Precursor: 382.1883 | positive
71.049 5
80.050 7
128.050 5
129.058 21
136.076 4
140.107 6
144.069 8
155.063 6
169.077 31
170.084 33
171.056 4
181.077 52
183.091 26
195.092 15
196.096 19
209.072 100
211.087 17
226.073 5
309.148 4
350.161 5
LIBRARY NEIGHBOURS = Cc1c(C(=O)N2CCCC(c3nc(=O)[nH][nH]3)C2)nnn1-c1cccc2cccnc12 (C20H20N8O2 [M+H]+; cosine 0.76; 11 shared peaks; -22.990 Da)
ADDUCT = [M+H]+
FORMULA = C20H23N5O3
FRAGMENTS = 350.161 C19H20N5O2+, 129.058 C9H7N+, 128.050 C9H6N+, 80.050 C5H6N+, 71.049 C4H7O+
NAME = 8-{4-[(2S,4S)-4-methoxy-2-(methoxymethyl)pyrrolidine-1-carbonyl]-5-methyl-1H-1,2,3-triazol-1-yl}quinoline
SMILES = COCC1CC(OC)CN1C(=O)c1nnn(-c2cccc3cccnc23)c1C
INSTRUMENT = Bruker timsTOF Pro 2
COLLISION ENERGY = 40 eV
CCS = 192.9
